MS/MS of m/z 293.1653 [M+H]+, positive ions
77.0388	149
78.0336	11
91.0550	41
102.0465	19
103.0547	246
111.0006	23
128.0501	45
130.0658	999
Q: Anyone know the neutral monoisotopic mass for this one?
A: 292.1576
Q: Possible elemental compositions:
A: C19H20N2O (+1.6 ppm), C17H25O2P (-4.1 ppm), C14H20F4N2 (+6.0 ppm); 17 CHNOPSFCl formulas within 10 ppm
Q: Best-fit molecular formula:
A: C19H20N2O
Q: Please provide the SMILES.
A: CCN(Cc1ccc2[nH]ccc2c1)C(=O)c1ccccc1C
Q: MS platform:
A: Bruker timsTOF Pro 2
Q: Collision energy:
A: 60 eV
Q: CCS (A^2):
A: 169.7
